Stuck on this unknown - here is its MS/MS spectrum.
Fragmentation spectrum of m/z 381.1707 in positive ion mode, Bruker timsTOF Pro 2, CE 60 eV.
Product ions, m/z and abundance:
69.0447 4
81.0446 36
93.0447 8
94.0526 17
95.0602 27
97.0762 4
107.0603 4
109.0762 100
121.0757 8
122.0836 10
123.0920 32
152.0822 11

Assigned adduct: [M+H]+. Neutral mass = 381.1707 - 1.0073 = 380.1634 Da.
Accurate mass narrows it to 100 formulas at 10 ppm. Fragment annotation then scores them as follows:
C14H18F2N10O +0.3 ppm, 100%
C24H20N4O -0.8 ppm, 100%
C16H24N6O3S +1.0 ppm, 100%
C19H20F4N4 +2.7 ppm, 100%
C17H17FN10 +3.3 ppm, 100%
Although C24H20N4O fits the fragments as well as C16H24N6O3S does, the formula is C16H24N6O3S (+1.0 ppm, RDBE 8).
Fragment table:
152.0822 C7H10N3O+, loss of C9H15N3O2S
123.0920 C7H11N2+, loss of C9H14N4O3S
122.0836 C7H10N2+, loss of C9H15N4O3S
121.0757 C7H9N2+, loss of C9H16N4O3S
109.0762 C6H9N2+, loss of C10H16N4O3S
95.0602 C5H7N2+, loss of C11H18N4O3S
94.0526 C5H6N2+, loss of C11H19N4O3S
93.0447 C5H5N2+, loss of C11H20N4O3S
81.0446 C4H5N2+, loss of C12H20N4O3S
Likely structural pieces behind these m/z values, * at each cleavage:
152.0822 *C(=O)NCCCn1cccn1
123.0920 *CC(*)c1cnn(CC)c1
122.0836 *CC(*)c1cnn(CC)c1
121.0757 *CC(*)c1cnn(CC)c1
Compound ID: 3-(1-ethyl-1H-pyrazol-4-yl)-1,1-dioxo-N-[3-(1H-pyrazol-1-yl)propyl]-1lambda6-thiomorpholine-4-carboxamide; molecular formula C16H24N6O3S; SMILES C1CS(=O)(=O)CC(c2cnn(CC)c2)N1C(=O)NCCCn1cccn1
